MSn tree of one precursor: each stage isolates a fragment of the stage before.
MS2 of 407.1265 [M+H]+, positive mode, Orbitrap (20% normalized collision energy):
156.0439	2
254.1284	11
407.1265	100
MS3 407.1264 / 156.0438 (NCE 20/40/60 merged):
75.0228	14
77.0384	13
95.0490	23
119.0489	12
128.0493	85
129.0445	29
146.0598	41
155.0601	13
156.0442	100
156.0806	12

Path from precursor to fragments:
C22H20ClN4O2+, minus C12H14ClN3O gives C10H6NO+
formula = C22H19ClN4O2
smiles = c1cc(Cl)cc2c(CN3CC(N(C)C(=O)c4ccc5ncccc5c4)C3)noc12
